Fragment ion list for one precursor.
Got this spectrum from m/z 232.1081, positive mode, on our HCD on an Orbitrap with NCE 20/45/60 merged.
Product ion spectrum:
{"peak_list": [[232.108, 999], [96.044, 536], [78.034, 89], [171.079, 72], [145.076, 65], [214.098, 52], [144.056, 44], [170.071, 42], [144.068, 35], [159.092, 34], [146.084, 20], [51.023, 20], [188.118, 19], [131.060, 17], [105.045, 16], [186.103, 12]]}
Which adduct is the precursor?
[M+H]+
State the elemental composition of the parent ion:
C12H14N3O2+
Peak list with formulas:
214.098 C12H12N3O+, 171.079 C10H9N3+, 170.071 C10H8N3+, 144.056 C8H6N3+, 78.034 C5H4N+
So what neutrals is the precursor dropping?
H2O (water) to 214.098
Deduce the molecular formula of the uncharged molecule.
C12H13N3O2
Unsaturation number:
8
Groups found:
carboxylic acid, pyridine, pyrazole
Any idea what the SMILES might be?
CC(C)c1cc(C(=O)O)nn1-c1ccccn1
